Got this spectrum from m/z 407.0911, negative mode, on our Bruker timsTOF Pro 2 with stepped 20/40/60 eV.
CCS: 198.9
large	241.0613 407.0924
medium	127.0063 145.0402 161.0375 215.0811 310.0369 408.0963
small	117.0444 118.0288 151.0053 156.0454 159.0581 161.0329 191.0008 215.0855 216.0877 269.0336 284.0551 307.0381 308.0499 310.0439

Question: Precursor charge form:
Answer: [M-H]-
Question: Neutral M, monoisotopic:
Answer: 408.0989
Question: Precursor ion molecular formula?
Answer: C21H16ClN4O3-
Question: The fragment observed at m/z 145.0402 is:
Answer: C8H5N2O-
Question: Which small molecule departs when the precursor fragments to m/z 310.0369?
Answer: C5H7NO
Question: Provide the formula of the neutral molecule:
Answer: C21H17ClN4O3
Question: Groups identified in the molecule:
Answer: amide; aniline nitrogen; benzene ring; pyridine; furan; pyrimidine; aryl chloride
Question: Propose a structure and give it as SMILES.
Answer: O=C(NCc1ccco1)c1ccccc1NCc1cc(=O)n2cc(Cl)ccc2n1
